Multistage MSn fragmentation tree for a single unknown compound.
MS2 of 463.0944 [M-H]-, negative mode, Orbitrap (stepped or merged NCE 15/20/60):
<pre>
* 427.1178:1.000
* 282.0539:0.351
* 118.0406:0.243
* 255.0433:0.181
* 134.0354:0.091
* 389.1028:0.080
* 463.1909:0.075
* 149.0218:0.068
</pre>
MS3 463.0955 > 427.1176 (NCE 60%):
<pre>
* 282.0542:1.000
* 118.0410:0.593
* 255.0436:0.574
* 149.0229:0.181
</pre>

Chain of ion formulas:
C22H17Cl2N8- -(ClH)-> C22H16ClN8-
Formula	C22H18Cl2N8
Class	Diazines / Pyrimidines and pyrimidine derivatives
Smiles	Cc1cnc(-c2cnc(NCCNc3ccc(C#N)cn3)nc2-c2ccc(Cl)cc2Cl)[nH]1
